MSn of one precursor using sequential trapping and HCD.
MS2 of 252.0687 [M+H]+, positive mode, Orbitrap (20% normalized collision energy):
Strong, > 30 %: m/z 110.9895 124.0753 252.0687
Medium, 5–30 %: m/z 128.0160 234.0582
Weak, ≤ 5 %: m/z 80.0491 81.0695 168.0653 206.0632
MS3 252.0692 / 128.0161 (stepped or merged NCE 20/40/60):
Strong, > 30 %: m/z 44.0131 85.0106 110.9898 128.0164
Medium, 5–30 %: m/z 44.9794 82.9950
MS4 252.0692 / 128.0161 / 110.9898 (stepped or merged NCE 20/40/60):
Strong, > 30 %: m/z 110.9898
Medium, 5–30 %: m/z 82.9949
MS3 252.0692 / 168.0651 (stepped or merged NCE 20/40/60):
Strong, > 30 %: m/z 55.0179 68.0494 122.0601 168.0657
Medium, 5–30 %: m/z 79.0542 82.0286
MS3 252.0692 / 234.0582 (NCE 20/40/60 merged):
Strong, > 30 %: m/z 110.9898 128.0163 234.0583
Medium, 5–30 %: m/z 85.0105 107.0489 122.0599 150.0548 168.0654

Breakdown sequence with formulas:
C12H14NO3S+, minus C7H8O2 gives C5H6NOS+, minus H3N gives C5H3OS+
C12H14NO3S+, minus C4H4S gives C8H10NO3+
C12H14NO3S+, minus H2O gives C12H12NO2S+
- Empirical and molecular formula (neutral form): C12H13NO3S
- Give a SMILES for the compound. c1cscc1C(=O)N1C2CCC1C(C(=O)O)C2
